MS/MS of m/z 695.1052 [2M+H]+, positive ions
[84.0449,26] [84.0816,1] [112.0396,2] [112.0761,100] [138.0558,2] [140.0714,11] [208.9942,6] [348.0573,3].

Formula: C16H14ClN3O2S
Fragments: 112.0761 C6H10NO+, 84.0449 C4H6NO+
Smiles: CCN1CC(c2nc(-c3sc4ccccc4c3Cl)no2)CC1=O
Instrument: Bruker timsTOF Pro 2
Collision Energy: 60 eV
Ccs: 241.9
